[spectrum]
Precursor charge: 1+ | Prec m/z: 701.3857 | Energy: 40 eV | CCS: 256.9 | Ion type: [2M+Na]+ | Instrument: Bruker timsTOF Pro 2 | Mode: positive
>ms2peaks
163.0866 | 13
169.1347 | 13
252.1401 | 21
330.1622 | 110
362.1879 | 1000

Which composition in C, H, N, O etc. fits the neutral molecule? C17H29N3O2S
Structure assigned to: 4-cyclopropanecarbonyl-N-[3-(methylsulfanyl)cyclohexyl]-1,4-diazepane-1-carboxamide
Report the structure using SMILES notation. CSC1CCCC(NC(=O)N2CCCN(C(=O)C3CC3)CC2)C1
